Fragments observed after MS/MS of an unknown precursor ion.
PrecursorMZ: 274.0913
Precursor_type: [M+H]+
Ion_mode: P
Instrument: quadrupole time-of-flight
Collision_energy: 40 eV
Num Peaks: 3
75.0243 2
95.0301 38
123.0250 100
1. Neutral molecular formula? C12H16FNO3S
2. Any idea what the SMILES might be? O=S(C)(=O)C(C)(C)CNC(=O)c1cccc(F)c1
